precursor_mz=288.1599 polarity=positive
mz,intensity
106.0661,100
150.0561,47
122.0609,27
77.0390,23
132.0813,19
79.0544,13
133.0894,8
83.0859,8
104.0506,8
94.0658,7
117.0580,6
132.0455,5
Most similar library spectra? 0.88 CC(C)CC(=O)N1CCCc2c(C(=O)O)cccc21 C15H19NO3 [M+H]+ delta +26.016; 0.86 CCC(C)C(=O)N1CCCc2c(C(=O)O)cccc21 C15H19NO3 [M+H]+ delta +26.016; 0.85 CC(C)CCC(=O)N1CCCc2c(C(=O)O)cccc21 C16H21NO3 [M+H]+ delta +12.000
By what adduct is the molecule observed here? [M+H]+
What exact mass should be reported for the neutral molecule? 287.1521
Formulas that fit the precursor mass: C17H21NO3 (+1.7 ppm), C7H19F2N7O3 (+3.1 ppm), C12H21F4NO2 (+6.2 ppm); 15 CHNOPSFCl formulas within 10 ppm
Molecular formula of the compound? C17H21NO3
Write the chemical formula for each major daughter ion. 150.0561 C8H8NO2+; 122.0609 C7H8NO+; 106.0661 C7H8N+
Peaks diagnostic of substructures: 77.0390 = phenyl
Annotated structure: O=C(O)c1cccc2c1CCCN2C(=O)CC1CCCC1
Any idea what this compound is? 1-(2-cyclopentylacetyl)-1,2,3,4-tetrahydroquinoline-5-carboxylic acid
Which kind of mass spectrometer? Bruker timsTOF Pro 2
CE: 60 eV
Collision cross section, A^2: 169.1
